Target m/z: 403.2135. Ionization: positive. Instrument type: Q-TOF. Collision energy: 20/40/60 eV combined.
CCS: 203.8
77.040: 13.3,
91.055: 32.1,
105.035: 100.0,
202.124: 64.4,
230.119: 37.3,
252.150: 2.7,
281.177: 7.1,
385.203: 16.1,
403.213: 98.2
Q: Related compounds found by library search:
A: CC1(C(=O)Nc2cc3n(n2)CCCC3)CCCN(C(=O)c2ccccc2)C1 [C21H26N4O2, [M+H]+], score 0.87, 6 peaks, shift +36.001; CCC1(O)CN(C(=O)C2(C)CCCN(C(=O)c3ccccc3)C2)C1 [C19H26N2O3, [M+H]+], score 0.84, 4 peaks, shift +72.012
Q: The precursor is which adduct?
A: [M+H]+
Q: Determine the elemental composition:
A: C24H26N4O2
Q: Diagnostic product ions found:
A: 105.035 = benzoyl; 91.055 = benzyl/tropylium; 77.040 = phenyl
Q: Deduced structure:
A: CC1(C(=O)Nc2cnn(Cc3ccccc3)c2)CCCN(C(=O)c2ccccc2)C1
